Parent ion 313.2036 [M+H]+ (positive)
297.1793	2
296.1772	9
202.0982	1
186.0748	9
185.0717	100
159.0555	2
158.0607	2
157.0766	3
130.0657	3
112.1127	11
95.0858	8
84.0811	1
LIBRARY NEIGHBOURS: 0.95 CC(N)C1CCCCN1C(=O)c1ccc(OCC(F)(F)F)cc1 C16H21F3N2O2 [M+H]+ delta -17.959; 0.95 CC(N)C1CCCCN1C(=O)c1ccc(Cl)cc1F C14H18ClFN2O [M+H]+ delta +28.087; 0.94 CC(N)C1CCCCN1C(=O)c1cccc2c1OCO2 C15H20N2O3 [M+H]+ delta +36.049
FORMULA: C18H24N4O
GROUPS: amide; primary amine; benzene ring; piperidine; pyrazole
NAME: 1-{1-[1-(2-methylphenyl)-1H-pyrazole-4-carbonyl]piperidin-2-yl}ethan-1-amine
SMILES: Cc1ccccc1-n1cc(C(=O)N2CCCCC2C(C)N)cn1
INSTRUMENT: Bruker timsTOF Pro 2
COLLISION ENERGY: 40 eV
CCS: 185.7
